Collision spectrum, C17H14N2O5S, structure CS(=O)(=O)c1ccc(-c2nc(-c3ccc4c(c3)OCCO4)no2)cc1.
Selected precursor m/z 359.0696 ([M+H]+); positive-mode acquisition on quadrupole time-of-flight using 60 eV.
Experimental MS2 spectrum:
Product m/z,rel. int.,label
65.0396,0.068,C5H5+
76.0315,0.066,C6H4+
77.0398,0.095,C6H5+
78.0473,0.045,C6H6+
92.0261,0.221,C6H4O+
93.0341,0.641,C6H5O+
104.0260,0.146,C7H4O+
106.0400,0.029,C7H6O+
107.0500,0.036,C7H7O+
120.0205,0.067,C7H4O2+
121.0290,1.000,C7H5O2+
183.0114,0.056,
Collision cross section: 189.1
